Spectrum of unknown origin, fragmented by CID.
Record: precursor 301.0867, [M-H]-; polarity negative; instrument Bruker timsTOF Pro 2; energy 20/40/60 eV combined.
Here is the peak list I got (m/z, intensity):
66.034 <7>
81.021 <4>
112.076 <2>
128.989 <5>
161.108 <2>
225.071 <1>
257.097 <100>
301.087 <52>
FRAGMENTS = 257.097 C11H17N2O3S-, 128.989 C4H3NO2S-, 66.034 C4H4N-
NEUTRAL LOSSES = CO2 (carbon dioxide) to 257.097
FORMULA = C12H18N2O5S
RDBE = 5
GROUPS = carboxylic acid; methoxy; sulfonamide
SMILES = COCCC1(CNS(=O)(=O)c2c[nH]c(C(=O)O)c2)CC1
NAME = 4-({[1-(2-methoxyethyl)cyclopropyl]methyl}sulfamoyl)-1H-pyrrole-2-carboxylic acid
